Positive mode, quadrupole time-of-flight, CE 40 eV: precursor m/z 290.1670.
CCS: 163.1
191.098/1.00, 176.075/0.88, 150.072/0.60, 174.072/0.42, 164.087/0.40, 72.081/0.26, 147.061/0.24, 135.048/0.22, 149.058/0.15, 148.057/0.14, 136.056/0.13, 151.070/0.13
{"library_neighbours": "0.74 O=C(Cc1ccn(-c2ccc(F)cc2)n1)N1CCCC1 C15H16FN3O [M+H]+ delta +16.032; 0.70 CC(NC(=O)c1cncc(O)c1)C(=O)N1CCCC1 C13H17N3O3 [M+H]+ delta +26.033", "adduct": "[M+H]+", "formula": "C16H20FN3O", "fragments": "191.098 C11H12FN2+; 176.075 C10H9FN2+; 174.072 C11H9FN+", "diagnostic_ions": "72.081 = valine immonium", "name": "5-fluoro-2-{[(2S)-3-methyl-1-oxo-1-(pyrrolidin-1-yl)butan-2-yl]amino}benzonitrile", "smiles": "CC(C)C(Nc1ccc(F)cc1C#N)C(=O)N1CCCC1"}
